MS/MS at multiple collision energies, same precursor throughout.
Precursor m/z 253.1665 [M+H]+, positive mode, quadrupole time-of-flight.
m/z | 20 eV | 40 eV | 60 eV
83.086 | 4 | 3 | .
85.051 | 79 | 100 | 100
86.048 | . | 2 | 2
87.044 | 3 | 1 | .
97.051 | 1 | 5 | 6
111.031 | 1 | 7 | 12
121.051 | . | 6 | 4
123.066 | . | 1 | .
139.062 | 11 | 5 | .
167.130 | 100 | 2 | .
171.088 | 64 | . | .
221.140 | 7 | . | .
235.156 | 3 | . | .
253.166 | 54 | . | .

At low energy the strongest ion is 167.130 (C8H15N4+), but at high energy 85.051 (C2H5N4+) outgrows it.
Fragments: 171.088 C6H11N4O2+, 167.130 C8H15N4+, 139.062 C5H7N4O+, 111.031 C3H3N4O+, 85.051 C2H5N4+
Formula: C12H20N4O2
Smiles: COCCC(=O)Nc1ncn(C2CCCCC2)n1
